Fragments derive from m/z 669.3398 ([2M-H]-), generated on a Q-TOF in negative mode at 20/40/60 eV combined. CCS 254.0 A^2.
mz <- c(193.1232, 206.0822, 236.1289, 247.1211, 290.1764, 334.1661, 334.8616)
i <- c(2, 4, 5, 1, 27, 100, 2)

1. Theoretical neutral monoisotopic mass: 335.1733
2. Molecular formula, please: C18H25NO5
3. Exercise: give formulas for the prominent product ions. 334.1661 C18H24NO5-; 290.1764 C17H24NO3-; 236.1289 C13H18NO3-; 206.0822 C11H12NO3-
4. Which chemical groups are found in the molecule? carboxylic acid, amide, benzene ring, pyrrolidine
5. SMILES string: CCCOc1ccc(C(=O)N2CCC(C(=O)O)C2)cc1OCCC
